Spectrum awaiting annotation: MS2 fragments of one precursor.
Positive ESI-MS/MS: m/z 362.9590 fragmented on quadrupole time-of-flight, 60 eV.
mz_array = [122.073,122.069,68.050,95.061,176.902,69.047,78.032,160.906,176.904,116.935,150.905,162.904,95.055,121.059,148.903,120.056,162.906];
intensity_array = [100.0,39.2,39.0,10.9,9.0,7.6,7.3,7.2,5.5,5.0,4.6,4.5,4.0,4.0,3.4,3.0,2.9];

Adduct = [M+H]+
Formula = C10H11BrN4O2S2
Smiles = O=S(=O)(NC1CCCn2ncnc21)c1sccc1Br
